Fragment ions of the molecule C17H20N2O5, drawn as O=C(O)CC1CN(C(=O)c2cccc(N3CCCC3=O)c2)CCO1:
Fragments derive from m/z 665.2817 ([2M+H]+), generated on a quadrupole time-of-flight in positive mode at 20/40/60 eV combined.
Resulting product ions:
103.086 6.2%; 161.035 6.2%;
188.071 32.8%; 333.146 100.0%
